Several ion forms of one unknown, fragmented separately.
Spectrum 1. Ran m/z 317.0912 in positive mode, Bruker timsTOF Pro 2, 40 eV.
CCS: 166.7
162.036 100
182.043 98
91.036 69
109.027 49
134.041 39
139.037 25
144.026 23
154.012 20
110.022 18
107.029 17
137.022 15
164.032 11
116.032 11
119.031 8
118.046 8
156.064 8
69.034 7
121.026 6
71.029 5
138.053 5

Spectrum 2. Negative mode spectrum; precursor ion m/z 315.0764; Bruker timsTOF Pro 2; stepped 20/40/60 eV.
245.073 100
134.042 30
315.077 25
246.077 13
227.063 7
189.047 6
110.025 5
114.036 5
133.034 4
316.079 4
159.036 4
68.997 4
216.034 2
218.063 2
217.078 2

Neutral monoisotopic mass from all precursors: 316.0839 from 317.0912 as [M+H]+; 316.0837 from 315.0764 as [M-H]-.
formula	C14H12F4N2O2
fragments	from the [M-H]- precursor, 245.073 C13H10FN2O2-, 227.063 C13H8FN2O-, 189.047 C10H6FN2O-, 134.042 C8H5FN-, 110.025 C5H4NO2-
smiles	FC(F)(F)C1(O)CCN(C(=O)c2cc3c(F)cccc3[nH]2)C1
